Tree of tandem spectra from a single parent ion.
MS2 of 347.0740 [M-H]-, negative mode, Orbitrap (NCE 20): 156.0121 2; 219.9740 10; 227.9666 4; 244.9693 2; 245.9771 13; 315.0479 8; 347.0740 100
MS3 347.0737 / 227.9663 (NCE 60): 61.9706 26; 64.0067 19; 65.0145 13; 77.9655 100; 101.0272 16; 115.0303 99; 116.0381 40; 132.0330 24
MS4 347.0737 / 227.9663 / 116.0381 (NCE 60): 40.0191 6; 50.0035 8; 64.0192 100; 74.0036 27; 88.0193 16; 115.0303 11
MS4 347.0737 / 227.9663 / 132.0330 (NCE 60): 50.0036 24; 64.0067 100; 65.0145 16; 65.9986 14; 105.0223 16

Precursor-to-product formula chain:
C13H19N2O5S2-, minus C6H15O2 gives C7H4N2O3S2-
Question: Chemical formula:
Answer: C13H20N2O5S2
Question: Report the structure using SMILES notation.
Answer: O=S(=O)(NC1CC(OC)C1(C)C)c1cccc(S(N)(=O)=O)c1
